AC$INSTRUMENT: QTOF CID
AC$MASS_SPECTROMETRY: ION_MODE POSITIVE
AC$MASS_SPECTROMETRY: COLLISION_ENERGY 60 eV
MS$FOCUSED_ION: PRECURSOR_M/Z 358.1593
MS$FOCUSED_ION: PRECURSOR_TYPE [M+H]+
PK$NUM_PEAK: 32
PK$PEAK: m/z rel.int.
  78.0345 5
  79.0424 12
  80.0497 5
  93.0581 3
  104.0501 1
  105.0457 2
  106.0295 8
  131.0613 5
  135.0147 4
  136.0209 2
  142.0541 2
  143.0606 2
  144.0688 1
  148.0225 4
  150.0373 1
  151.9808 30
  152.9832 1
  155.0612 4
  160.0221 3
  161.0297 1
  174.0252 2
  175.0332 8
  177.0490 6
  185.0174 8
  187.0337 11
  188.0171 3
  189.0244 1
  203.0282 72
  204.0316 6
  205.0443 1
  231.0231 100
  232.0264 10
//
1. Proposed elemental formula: C19H23N3O2S
2. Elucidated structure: CCC1CCC(NC(=O)c2sccc2NC(=O)c2ccncc2)CC1
3. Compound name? N-{2-[(4-ethylcyclohexyl)carbamoyl]thiophen-3-yl}pyridine-4-carboxamide
